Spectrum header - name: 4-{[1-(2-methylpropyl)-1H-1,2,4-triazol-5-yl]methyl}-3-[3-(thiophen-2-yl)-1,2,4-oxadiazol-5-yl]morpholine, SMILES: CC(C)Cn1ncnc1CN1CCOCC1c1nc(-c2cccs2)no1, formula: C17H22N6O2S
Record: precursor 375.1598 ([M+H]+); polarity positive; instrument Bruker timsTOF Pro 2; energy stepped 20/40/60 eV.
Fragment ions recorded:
m/z 98.060, height 100, assignment C5H8NO+; m/z 223.156, height 94, assignment C11H19N4O+; m/z 137.017, height 78, assignment C6H5N2S+; m/z 375.160, height 35, assignment C17H23N6O2S+; m/z 250.065, height 11, assignment C11H12N3O2S+; m/z 110.006, height 10; m/z 222.070, height 5, assignment C10H12N3OS+; m/z 108.998, height 5; m/z 193.043, height 3, assignment C9H9N2OS+
